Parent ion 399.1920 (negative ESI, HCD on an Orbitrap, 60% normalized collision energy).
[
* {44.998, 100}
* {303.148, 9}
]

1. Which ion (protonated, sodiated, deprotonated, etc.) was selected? [M+HCOO]-
2. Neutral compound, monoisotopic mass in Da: 354.1943
3. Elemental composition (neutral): C21H26N2O3
4. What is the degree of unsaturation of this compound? 10
5. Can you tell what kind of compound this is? Alkaloids and derivatives / Yohimbine alkaloids
6. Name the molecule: .beta.-Yohimbine
7. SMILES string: COC(=O)C1C(O)CCC2CN3CCc4c([nH]c5ccccc45)C3CC21
8. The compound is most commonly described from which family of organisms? Apocynaceae
